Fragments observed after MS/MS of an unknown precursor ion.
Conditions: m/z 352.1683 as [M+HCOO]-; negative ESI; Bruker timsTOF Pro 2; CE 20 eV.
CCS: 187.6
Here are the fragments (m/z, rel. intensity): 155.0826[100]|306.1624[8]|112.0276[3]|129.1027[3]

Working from [M+HCOO]-: M = 352.1683 - 44.9982 = 307.1701 Da.
Q: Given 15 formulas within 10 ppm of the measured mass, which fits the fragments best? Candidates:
C9H22FN9S -0.6 ppm, 100%
C16H22FN3O2 +1.6 ppm, 100%
C13H23F2N3O3 -2.1 ppm, 100%
C19H21N3O +5.3 ppm, 100%
C14H21F4N3 +9.6 ppm, 100%
No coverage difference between C16H22FN3O2 and C19H21N3O was observed; formula = C16H22FN3O2 (+1.6 ppm, RDBE 7).
Peak-by-peak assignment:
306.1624 C16H21FN3O2-, loss of formic acid from the adduct (CH2O2)
155.0826 C7H11N2O2-, loss of C10H12FNO2
112.0276 C4H4N2O2-, loss of C13H19FNO2
Pretty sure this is CNC(=O)C(NC(=O)NC1CC1c1ccc(F)cc1)C(C)C - formula checks out as C16H22FN3O2.
